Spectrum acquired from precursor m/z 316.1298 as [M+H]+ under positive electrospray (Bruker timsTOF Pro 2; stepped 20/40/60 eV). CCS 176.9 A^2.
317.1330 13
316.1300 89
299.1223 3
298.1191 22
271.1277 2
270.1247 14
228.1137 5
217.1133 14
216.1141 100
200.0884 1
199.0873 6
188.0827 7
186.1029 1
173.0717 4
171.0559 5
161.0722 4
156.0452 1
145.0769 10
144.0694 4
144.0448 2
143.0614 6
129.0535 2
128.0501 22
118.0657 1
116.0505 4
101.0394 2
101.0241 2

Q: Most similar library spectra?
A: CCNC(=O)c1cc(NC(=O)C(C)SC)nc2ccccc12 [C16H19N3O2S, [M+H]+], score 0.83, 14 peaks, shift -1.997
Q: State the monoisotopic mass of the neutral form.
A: 315.1219
Q: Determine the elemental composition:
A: C16H17N3O4
Q: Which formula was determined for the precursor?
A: C16H18N3O4+
Q: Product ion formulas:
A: 298.1191 C16H16N3O3+; 270.1247 C15H16N3O2+; 216.1141 C12H14N3O+; 199.0873 C12H11N2O+; 188.0827 C10H10N3O+; 145.0769 C9H9N2+; 143.0614 C9H7N2+; 128.0501 C9H6N+
Q: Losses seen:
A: H2O (water) to 298.1191; CH2O2 (formic acid (or H2O + CO)) to 270.1247
Q: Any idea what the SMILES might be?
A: CCNC(=O)c1cc(NC(=O)CCC(=O)O)nc2ccccc12
Q: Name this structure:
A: 3-{[4-(ethylcarbamoyl)quinolin-2-yl]carbamoyl}propanoic acid
